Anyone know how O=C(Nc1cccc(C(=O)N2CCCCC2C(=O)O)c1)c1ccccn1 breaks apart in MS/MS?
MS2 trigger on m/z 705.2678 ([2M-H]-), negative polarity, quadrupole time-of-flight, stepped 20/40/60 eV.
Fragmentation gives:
LARGE [> 30 %]: 352.130 [C19H18N3O4-] | MEDIUM [5–30 %]: 308.141 [C18H18N3O2-] / 306.125 [C18H16N3O2-] | SMALL [≤ 5 %]: 201.104 [C12H13N2O-] / 280.145 [C17H18N3O-]
Collision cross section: 249.7
